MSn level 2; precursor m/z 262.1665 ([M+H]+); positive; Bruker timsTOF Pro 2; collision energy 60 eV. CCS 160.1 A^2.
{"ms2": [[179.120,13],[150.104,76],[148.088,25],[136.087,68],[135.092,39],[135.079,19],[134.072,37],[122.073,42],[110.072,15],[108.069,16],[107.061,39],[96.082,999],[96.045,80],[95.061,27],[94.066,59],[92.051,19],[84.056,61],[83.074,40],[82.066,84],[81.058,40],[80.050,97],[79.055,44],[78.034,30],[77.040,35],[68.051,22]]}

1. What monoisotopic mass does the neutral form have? 261.1590
2. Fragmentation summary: 150.104 C8H12N3+, 136.087 C7H10N3+, 96.082 C6H10N+, 96.045 C5H6NO+, 94.066 C6H8N+, 84.056 C3H6N3+, 82.066 C5H8N+, 80.050 C5H6N+
3. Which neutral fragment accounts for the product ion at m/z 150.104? C5H8N2O
4. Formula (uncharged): C13H19N5O
5. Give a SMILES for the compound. n1oc(C)cc1CN1CCCCC1c1n[nH]c(C)n1
